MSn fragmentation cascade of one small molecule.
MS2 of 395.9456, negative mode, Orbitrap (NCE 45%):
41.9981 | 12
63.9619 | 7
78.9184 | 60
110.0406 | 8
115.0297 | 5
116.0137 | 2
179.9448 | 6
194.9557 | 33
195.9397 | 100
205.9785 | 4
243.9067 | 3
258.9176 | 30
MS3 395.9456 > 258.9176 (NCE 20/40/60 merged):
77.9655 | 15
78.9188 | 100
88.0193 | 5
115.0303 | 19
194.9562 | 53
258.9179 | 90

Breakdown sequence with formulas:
C14H8BrFN3O3S- -(C7H4FNO)-> C7H4BrN2O2S-
Note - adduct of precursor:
[M-H]-
Molecular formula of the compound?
C14H9BrFN3O3S
Inferred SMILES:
C(=O)(Cc1ccc(F)cn1)NS(=O)(=O)c1cc(Br)cc(C#N)c1
